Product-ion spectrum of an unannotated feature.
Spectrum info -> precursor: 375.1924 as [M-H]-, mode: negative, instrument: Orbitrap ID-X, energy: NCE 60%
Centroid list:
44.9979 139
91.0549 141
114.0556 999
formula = C20H28N2O5
smiles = CCOC(=O)C(CCc1ccccc1)NC(C)C(=O)N1CCCC1C(=O)O
name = enalapril
